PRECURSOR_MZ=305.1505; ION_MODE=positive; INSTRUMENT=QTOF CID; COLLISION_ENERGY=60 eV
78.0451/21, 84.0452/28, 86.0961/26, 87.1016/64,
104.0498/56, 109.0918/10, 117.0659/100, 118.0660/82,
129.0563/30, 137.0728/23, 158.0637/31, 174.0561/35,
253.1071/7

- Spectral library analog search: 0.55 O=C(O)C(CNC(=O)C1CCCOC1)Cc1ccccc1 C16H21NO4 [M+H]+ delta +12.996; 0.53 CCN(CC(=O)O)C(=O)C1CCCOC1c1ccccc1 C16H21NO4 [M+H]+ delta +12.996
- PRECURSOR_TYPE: [M+H]+
- Proposed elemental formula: C16H20N2O4
- MS2 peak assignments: 174.0561 C10H8NO2+; 118.0660 C8H8N+; 104.0498 C7H6N+
- Translate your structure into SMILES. CC(C)CN1CC(C(=O)Nc2cccc(C(=O)O)c2)CC1=O
- Best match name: 3-[1-(2-methylpropyl)-5-oxopyrrolidine-3-amido]benzoic acid
